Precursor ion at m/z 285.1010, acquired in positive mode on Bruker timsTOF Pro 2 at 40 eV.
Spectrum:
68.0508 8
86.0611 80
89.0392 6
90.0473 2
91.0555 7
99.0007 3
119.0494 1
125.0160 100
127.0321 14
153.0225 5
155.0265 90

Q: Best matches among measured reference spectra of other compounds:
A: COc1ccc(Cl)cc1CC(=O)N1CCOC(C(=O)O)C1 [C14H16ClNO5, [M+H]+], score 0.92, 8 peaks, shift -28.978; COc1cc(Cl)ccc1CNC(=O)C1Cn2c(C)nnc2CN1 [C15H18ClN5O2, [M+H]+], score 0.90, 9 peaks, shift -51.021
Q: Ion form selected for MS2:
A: [M+H]+
Q: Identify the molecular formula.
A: C13H17ClN2O3
Q: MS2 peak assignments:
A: 155.0265 C8H8ClO+; 127.0321 C7H8Cl+; 125.0160 C7H6Cl+; 86.0611 C4H8NO+; 68.0508 C4H6N+
Q: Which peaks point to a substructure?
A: 125.0160 = chlorobenzyl; 91.0555 = benzyl/tropylium
Q: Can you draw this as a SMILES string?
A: COc1ccc(Cl)cc1CNC(=O)C1CC(O)CN1
